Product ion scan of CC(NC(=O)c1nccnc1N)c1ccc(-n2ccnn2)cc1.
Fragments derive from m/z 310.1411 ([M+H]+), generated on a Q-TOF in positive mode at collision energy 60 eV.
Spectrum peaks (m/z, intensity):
| ProductMz | Intensity |
| ----- | ----- |
| 78.047 | 27 |
| 91.055 | 22 |
| 94.041 | 34 |
| 103.055 | 43 |
| 104.063 | 54 |
| 145.064 | 100 |
| 172.088 | 53 |
| 173.085 | 35 |
